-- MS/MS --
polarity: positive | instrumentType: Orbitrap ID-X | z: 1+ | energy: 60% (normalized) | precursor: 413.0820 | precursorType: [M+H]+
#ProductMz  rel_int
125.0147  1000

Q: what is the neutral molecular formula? C22H18Cl2N2O2
Which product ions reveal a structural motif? 125.0147 = chlorobenzyl
Give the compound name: N~1~,N~2~-bis(4-chlorobenzyl)phthalamide
Connectivity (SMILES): c1cc(Cl)ccc1CNC(=O)c1ccccc1C(=O)NCc1ccc(Cl)cc1
